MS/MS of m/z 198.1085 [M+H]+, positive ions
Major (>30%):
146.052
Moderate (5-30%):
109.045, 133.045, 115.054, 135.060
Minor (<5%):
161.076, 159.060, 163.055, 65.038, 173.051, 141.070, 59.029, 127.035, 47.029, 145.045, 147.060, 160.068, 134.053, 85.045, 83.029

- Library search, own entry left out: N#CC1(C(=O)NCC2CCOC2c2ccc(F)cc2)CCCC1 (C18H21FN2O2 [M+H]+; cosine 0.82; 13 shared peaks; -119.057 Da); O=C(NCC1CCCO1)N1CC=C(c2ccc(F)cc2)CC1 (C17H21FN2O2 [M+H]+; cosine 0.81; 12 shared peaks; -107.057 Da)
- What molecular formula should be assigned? C11H13F2N
- Major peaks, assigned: 161.076 C11H10F+; 146.052 C10H7F+; 109.045 C7H6F+; 65.038 C5H5+
- Annotated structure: NCC(=CF)CCc1ccc(F)cc1
- Which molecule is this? Mofegiline
- Instrument: Orbitrap ID-X
- CE: 60% (normalized)
